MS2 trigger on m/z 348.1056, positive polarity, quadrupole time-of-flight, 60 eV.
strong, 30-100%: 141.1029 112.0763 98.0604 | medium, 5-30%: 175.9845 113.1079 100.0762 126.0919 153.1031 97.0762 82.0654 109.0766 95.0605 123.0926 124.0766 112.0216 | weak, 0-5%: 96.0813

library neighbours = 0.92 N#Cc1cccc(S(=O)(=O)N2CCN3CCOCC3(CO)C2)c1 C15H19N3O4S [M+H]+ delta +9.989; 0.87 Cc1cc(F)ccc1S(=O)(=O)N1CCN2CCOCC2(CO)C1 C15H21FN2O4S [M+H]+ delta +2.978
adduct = [M+H]+
candidate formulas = C13H21N3O4S2 (+2.8 ppm), C8H19F2N7O2S2 (-7.6 ppm), C12H24F2NO2PS2 (+8.4 ppm), C16H15ClFN5O (+9.8 ppm); 87 CHNOPSFCl formulas within 10 ppm
formula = C13H21N3O4S2
fragments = 175.9845 C5H6NO2S2+, 153.1031 C8H13N2O+, 141.1029 C7H13N2O+, 126.0919 C7H12NO+, 113.1079 C6H13N2+, 112.0763 C6H10NO+, 100.0762 C5H10NO+, 98.0604 C5H8NO+
diagnostic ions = 100.0762 = methylene-morpholinium
smiles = Cc1nc(C)c(S(=O)(=O)N2CCN3CCOCC3(CO)C2)s1
